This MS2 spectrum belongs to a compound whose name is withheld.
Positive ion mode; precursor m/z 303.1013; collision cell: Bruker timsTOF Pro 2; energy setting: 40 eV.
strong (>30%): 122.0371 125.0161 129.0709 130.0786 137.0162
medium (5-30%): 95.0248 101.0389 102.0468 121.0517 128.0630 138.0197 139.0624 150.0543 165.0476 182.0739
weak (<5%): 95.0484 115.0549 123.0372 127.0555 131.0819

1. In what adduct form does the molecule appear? [M+H]+
2. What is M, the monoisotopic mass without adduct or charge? 302.0934
3. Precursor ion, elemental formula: C15H16ClN4O+
4. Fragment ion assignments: 137.0162 C8H6Cl+, 130.0786 C10H10+, 129.0709 C10H9+
5. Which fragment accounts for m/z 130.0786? C10H10+
6. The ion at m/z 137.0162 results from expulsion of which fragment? C7H10N4O
7. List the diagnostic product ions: 125.0161 = chlorobenzyl
8. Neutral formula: C15H15ClN4O
9. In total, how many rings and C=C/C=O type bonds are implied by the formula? 10
10. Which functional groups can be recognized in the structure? amide, benzene ring, pyrimidine, aryl chloride
11. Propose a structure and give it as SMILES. Nc1ncncc1C(=O)NCC1(c2ccc(Cl)cc2)CC1
12. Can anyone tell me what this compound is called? 4-amino-N-{[1-(4-chlorophenyl)cyclopropyl]methyl}pyrimidine-5-carboxamide
